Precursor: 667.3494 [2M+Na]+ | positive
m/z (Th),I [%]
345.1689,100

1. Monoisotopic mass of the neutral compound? 322.1794
2. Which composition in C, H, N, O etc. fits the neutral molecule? C19H22N4O
3. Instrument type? Bruker timsTOF Pro 2
4. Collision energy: 40 eV
5. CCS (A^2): 254.6
